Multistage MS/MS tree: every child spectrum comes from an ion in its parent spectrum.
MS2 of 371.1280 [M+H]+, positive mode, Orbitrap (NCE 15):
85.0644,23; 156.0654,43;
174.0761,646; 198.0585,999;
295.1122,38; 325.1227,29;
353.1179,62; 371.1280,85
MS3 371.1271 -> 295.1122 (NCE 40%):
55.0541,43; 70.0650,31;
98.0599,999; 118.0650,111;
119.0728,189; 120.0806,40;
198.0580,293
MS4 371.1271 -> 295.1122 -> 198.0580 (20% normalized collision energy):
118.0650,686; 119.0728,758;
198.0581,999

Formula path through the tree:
C16H23N2O6S+ -(C2H4O3)-> C14H19N2O3S+ -(C5H7NO)-> C9H12NO2S+
Formula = C16H22N2O6S
Smiles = CC(NC(=O)C1(C(=O)O)CCOCC1)c1cccc(NS(C)(=O)=O)c1
